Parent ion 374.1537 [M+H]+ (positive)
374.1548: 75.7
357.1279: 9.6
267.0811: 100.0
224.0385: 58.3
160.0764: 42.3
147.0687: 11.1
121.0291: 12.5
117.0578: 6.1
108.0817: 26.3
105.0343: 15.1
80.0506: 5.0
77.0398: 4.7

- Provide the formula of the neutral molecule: C19H23N3O3S
- Translate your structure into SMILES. O=C(c1ccc(S(=O)(=O)NCC=C)cc1)N1CCn2cccc2C1CC
- Instrument: Bruker timsTOF Pro 2
- Which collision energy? 20/40/60 eV combined
- CCS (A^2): 195.5
